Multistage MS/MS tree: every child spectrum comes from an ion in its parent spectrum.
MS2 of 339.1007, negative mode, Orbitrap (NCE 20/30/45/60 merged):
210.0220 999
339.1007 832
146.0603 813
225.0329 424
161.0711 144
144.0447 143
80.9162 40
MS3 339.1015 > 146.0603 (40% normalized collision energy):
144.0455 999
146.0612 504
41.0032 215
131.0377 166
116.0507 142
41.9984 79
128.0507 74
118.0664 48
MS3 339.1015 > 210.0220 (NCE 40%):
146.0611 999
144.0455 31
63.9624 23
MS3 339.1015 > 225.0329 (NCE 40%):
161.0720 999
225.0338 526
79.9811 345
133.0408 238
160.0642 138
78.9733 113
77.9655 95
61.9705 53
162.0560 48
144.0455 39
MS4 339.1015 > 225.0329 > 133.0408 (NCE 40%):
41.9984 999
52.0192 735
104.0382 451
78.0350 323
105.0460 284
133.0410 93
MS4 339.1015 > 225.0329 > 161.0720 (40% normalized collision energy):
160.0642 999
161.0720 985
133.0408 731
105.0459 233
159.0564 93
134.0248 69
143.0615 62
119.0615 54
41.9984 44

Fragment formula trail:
C15H19N2O5S- -(C6H11NO4S)-> C9H8NO-
C15H19N2O5S- -(C6H11NO2)-> C9H8NO3S-
C15H19N2O5S- -(C6H10O2)-> C9H9N2O3S-
adduct	[M-H]-
formula	C15H20N2O5S
smiles	CCCCC(NS(=O)(=O)c1ccc2c(c1)CCC(=O)N2)C(=O)O
